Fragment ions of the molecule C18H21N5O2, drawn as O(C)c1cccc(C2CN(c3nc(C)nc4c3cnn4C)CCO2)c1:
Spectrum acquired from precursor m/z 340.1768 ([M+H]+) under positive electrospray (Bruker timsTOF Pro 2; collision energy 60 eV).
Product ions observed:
moz = np.array([80.037,121.061,122.067,123.067,147.067,149.082,163.097,175.097,176.094,188.094,190.109,202.109])
rel_int = np.array([31,24,40,100,82,43,32,20,88,27,18,32])
ion = ["","","","","C7H7N4+","C7H9N4+","","C9H11N4+","C8H10N5+","C9H10N5+","C9H12N5+","C10H12N5+"]
CCS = 186.0
